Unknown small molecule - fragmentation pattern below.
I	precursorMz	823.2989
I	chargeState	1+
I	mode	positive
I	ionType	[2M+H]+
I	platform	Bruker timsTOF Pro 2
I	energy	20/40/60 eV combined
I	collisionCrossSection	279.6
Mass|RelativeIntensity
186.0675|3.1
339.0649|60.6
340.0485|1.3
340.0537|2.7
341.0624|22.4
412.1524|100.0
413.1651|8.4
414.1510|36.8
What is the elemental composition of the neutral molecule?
C21H22ClN5O2
Candidate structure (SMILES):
CCN(CC)C(=O)c1ccc(NC(=O)c2cncc(-c3cnn(C)c3)c2)cc1Cl
